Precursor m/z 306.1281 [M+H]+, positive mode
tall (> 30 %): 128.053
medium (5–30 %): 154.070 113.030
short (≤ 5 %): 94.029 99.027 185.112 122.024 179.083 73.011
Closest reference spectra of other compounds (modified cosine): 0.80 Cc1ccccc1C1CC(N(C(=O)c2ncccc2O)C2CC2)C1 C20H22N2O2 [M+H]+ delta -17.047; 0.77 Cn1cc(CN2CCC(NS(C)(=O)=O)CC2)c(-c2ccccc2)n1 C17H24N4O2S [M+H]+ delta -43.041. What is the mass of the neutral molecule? 305.1198. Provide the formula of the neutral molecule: C15H19N3O2S. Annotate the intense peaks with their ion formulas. 185.112 C9H17N2S+; 154.070 C8H12NS+; 128.053 C6H10NS+; 122.024 C6H4NO2+; 113.030 C5H7NS+; 94.029 C5H4NO+. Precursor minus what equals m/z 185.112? C6H3NO2. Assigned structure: c1ccc(O)c(C(=O)N(C)C(C)c2sc(CC)nc2C)n1. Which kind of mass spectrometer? Bruker timsTOF Pro 2. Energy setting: 40 eV. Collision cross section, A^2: 173.0.
